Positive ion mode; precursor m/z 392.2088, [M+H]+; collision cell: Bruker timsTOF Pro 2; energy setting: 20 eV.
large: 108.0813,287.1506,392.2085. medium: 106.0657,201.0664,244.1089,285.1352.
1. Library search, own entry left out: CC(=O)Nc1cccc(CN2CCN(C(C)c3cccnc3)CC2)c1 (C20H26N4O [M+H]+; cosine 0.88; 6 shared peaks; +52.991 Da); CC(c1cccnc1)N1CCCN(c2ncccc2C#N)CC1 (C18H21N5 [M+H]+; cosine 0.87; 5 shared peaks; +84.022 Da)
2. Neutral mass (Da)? 391.2008
3. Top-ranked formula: C22H25N5O2
4. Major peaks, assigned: 287.1506 C15H19N4O2+; 285.1352 C15H17N4O2+; 201.0664 C11H9N2O2+; 108.0813 C7H10N+; 106.0657 C7H8N+
5. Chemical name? 1-[3-(2-methoxyphenyl)-1H-pyrazole-5-carbonyl]-4-[1-(pyridin-3-yl)ethyl]piperazine
6. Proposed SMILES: COc1ccccc1-c1cc(C(=O)N2CCN(C(C)c3cccnc3)CC2)[nH]n1
